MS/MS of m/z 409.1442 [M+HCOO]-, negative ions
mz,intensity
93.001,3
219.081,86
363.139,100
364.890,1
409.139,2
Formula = C18H24N2O4S
Fragments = 363.139 C18H23N2O4S-; 219.081 C8H15N2O3S-
Smiles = CCS(=O)(=O)C1CCN(C(=O)NCc2c(C)oc3ccccc23)CC1
Name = 4-(ethanesulfonyl)-N-[(2-methyl-1-benzofuran-3-yl)methyl]piperidine-1-carboxamide
Instrument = Bruker timsTOF Pro 2
Collision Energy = 20 eV
Ccs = 205.5
